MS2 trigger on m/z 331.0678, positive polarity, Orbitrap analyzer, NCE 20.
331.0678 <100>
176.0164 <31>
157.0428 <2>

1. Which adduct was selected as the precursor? [M+H]+
2. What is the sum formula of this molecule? C15H14N4OS2
3. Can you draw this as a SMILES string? Cc1nc2ccc(C(=O)Nc3c4c(nn3C)CSC4)cc2s1
